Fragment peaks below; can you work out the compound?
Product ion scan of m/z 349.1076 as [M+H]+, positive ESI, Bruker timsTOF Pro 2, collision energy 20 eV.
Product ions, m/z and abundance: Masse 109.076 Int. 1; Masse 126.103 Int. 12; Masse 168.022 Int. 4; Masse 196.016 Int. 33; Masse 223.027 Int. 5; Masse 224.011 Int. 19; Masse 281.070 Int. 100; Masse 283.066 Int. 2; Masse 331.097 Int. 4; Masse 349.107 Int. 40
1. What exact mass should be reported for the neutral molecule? 348.0989
2. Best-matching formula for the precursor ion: C16H18ClN4O3+
3. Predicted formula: C16H17ClN4O3
4. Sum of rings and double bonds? 10
5. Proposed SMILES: C(=O)(CN1C(=O)COc2ccc(Cl)cc21)NC(C)Cn1cccn1
